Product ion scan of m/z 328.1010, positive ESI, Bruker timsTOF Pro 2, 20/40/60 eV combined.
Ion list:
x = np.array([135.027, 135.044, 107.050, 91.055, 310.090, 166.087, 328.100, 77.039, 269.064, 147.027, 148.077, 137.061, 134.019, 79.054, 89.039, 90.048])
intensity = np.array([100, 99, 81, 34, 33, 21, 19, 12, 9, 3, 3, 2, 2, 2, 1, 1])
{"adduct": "[M+H]+", "formula": "C18H17NO3S", "smiles": "CN(Cc1ccc(C(=O)O)cc1)C(=O)C1CSc2ccccc21"}
